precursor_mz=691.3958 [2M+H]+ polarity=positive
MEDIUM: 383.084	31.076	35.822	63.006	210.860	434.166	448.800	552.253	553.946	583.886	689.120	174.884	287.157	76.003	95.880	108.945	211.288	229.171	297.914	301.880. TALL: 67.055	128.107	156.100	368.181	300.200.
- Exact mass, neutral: 345.1940
- So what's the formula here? C20H27NO4
- Fragment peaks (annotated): 128.107 C7H14NO+; 67.055 C5H7+
- Groups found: carboxylic acid; amide; methoxy; benzene ring; piperidine
- SMILES: COCC1(C(=O)O)CCCN(C(=O)CC2CC(c3ccccc3)C2)C1
- Instrument: Bruker timsTOF Pro 2
- Energy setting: 60 eV
- CCS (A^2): 253.1
